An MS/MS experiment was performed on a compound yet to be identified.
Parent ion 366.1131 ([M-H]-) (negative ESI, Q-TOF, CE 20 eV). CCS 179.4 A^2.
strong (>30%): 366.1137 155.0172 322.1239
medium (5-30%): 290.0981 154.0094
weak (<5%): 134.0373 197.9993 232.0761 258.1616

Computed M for [M-H]-: 366.1131 + 1.0073 = 367.1204
formula_candidates=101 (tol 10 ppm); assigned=C16H21N3O5S; error=+0.5 ppm; rdbe=8
Product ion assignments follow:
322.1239 C15H20N3O3S-, loss of carbon dioxide (CO2)
290.0981 C14H16N3O2S-, loss of C2H4O3
155.0172 C7H7O2S-, loss of C9H13N3O3
154.0094 C5H4N3OS-, loss of C11H16O4
Record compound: 4-{[1-(2-methoxyethyl)-3,5-dimethyl-1H-pyrazol-4-yl]sulfamoyl}-3-methylbenzoic acid [C16H21N3O5S] c1(C)c(NS(=O)(=O)c2ccc(C(=O)O)cc2C)c(C)nn1CCOC
